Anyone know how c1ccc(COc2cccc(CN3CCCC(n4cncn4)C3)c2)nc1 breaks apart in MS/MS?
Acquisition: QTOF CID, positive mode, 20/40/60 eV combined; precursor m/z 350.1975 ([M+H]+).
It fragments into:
92.050  107 (C6H6N+)
154.066  66 (C11H8N+)
170.097  257 (C12H12N+)
183.069  94
196.076  106 (C13H10NO+)
198.092  918 (C13H12NO+)
281.165  1000 (C18H21N2O+)
350.198  484 (C20H24N5O+)
